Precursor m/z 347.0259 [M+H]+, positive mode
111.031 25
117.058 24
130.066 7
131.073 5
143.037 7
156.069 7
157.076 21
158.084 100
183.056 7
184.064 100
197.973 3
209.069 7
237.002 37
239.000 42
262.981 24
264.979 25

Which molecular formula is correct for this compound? C13H11BrN6O
Functional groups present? amide, benzene ring, pyrazole, aryl bromide
Give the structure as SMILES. Cc1cc(C(=O)Nc2nnc[nH]2)nn1-c1ccc(Br)cc1
Which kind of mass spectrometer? Bruker timsTOF Pro 2
Energy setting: 40 eV
Collision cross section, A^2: 173.3
